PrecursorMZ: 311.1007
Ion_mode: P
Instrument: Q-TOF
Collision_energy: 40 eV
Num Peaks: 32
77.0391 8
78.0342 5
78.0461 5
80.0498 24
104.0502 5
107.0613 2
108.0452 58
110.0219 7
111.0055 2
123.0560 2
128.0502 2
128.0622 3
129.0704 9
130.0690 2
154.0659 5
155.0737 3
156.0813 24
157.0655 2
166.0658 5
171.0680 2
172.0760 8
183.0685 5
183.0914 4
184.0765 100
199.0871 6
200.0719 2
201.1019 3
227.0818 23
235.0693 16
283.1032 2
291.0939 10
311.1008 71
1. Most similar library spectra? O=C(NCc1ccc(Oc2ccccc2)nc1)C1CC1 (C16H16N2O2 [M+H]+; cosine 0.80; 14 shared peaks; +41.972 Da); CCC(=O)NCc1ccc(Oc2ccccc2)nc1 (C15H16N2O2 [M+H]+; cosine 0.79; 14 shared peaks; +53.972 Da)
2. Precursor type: [M+H]+
3. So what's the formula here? C15H13F3N2O2
4. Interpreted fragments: 291.0939 C15H13F2N2O2+; 235.0693 C9H10F3N2O2+; 227.0818 C13H11N2O2+; 172.0760 C11H10NO+; 156.0813 C11H10N+; 110.0219 C3H3F3N+; 80.0498 C5H6N+; 77.0391 C6H5+
5. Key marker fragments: 77.0391 = phenyl
6. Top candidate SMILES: O=C(CC(F)(F)F)NCc1ccc(Oc2ccccc2)nc1
7. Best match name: 3,3,3-trifluoro-N-[(6-phenoxypyridin-3-yl)methyl]propanamide
